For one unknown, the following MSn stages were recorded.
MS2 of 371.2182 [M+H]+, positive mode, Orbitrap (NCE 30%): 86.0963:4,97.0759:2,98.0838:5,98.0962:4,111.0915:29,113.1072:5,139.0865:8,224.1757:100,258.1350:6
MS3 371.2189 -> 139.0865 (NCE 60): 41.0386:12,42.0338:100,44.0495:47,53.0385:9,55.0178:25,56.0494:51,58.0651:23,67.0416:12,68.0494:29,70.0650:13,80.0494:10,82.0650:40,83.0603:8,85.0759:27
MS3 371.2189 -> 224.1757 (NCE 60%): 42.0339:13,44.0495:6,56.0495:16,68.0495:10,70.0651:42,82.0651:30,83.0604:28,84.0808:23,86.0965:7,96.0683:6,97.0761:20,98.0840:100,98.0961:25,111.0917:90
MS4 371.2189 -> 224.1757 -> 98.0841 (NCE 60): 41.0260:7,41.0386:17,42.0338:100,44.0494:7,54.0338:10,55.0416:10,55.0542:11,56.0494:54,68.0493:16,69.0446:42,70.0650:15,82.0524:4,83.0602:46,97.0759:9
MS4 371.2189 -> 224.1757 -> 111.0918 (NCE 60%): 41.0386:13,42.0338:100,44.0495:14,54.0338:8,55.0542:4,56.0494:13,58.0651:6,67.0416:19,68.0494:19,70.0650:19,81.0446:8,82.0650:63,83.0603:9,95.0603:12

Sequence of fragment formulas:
C19H27N6O2+ -(C12H16N4O)-> C7H11N2O+
C19H27N6O2+ -(C7H5N3O)-> C12H22N3O+ -(C7H12NO)-> C5H10N2+
C19H27N6O2+ -(C7H5N3O)-> C12H22N3O+ -(C6H11NO)-> C6H11N2+
Which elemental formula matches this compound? C19H26N6O2
Structure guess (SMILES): O=C(CN1CCN(Cc2nc(-c3ccccn3)no2)CC1)N1CCCCC1
